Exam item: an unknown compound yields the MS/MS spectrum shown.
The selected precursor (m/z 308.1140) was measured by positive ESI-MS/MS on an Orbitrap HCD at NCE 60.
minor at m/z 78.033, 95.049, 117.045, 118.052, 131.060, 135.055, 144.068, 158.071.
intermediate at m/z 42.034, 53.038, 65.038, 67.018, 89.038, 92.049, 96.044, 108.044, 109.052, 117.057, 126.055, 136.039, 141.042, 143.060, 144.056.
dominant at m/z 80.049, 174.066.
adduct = [M+H]+
neutral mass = 307.1069
precursor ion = C16H14N5O2+
fragments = 131.060 C8H7N2+, 108.044 C6H6NO+, 96.044 C5H6NO+, 92.049 C6H6N+, 80.049 C5H6N+
formula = C16H13N5O2
rdbe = 13
groups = benzene ring, pyridine, pyrazole
smiles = Cn1nc2ccccc2c1-c1noc(-c2ccn(C)c(=O)c2)n1
name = 1-methyl-4-[3-(2-methyl-2H-indazol-3-yl)-1,2,4-oxadiazol-5-yl]-1,2-dihydropyridin-2-one
